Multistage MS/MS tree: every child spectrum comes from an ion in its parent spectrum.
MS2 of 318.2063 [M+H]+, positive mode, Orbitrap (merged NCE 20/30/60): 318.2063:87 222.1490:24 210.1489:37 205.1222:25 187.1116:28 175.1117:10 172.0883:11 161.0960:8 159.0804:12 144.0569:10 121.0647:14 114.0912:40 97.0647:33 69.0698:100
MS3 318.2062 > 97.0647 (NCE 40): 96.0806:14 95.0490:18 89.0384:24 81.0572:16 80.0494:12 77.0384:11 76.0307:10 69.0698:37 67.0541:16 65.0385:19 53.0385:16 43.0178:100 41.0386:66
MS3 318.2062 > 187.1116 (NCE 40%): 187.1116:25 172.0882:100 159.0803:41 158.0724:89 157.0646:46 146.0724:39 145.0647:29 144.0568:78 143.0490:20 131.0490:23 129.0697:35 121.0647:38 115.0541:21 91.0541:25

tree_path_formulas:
C19H28NO3+ -(C13H19NO2)-> C6H9O+
C19H28NO3+ -(C6H13NO2)-> C13H15O+
Formula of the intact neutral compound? C19H27NO3
Output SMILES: C1(C(=O)NCC2(c3ccccc3OC)CCOCC2)CCCC1
